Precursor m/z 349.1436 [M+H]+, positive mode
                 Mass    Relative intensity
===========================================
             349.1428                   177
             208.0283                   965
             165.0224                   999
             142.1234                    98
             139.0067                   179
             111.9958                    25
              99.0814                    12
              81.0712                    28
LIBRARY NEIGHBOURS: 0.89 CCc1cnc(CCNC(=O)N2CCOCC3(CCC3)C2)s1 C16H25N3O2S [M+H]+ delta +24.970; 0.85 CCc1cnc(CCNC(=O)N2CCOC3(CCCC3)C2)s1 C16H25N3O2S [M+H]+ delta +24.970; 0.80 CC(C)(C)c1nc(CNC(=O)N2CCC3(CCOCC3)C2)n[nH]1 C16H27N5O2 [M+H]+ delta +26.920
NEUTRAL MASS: 348.1353
FORMULA: C17H21ClN4O2
FRAGMENTS: 208.0283 C9H7ClN3O+, 165.0224 C8H6ClN2+, 142.1234 C8H16NO+
NAME: N-({6-chloroimidazo[1,2-a]pyridin-2-yl}methyl)-6-oxa-9-azaspiro[4.5]decane-9-carboxamide
SMILES: O=C(NCc1cn2cc(Cl)ccc2n1)N1CCOC2(CCCC2)C1
INSTRUMENT: Bruker timsTOF Pro 2
COLLISION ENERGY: 20/40/60 eV combined
CCS: 186.9
